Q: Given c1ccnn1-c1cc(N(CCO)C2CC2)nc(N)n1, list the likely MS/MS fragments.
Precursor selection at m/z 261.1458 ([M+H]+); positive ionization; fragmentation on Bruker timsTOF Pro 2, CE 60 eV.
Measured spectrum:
30-100%	80.0508 93.0458 106.0409 108.0565 109.0644 118.0411 133.0514 135.0675
5-30%	69.0461 81.0466 91.0301 92.0257 94.0411 105.0457 107.0477 107.0614
